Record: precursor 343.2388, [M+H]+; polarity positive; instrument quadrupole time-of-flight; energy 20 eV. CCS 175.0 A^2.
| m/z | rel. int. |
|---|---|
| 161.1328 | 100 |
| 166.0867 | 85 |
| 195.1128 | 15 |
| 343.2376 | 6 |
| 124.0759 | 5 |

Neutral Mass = 342.2307
Formula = C21H30N2O2
Fragments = 195.1128 C10H15N2O2+, 166.0867 C9H12NO2+, 161.1328 C12H17+, 124.0759 C7H10NO+
Rdbe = 8
Smiles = Cc1noc(C)c1C(C)CC(=O)NCc1c(C)c(C)c(C)c(C)c1C
